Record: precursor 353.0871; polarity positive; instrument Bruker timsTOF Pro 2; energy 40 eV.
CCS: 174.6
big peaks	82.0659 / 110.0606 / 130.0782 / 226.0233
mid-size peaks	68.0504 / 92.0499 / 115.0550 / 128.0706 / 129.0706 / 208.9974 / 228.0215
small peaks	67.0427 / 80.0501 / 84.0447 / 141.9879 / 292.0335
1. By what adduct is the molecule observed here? [M+H]+
2. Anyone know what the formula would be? C16H21BrN2O2
3. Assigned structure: Cc1ccc(Br)cc1C1(NC(=O)CC2CNCC2O)CC1
4. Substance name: rac-N-[1-(5-bromo-2-methylphenyl)cyclopropyl]-2-[(3R,4S)-4-hydroxypyrrolidin-3-yl]acetamide
